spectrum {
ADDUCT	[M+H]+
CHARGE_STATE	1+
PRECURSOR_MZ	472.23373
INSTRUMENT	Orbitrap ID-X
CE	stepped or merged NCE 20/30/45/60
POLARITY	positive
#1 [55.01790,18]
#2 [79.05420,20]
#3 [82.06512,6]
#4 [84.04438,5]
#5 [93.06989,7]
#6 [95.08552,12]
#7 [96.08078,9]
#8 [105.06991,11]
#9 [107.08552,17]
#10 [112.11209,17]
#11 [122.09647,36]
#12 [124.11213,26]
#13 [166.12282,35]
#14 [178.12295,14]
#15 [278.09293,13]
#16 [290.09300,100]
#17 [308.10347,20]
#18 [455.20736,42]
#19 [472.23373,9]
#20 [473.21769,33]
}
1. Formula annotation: C27H29N5O3
2. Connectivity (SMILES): C=CC(=O)N1CCC(C2CCNc3c(C(N)=O)c(-c4ccc(Oc5ccccc5)cc4)nn32)CC1
3. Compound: Zanubrutinib
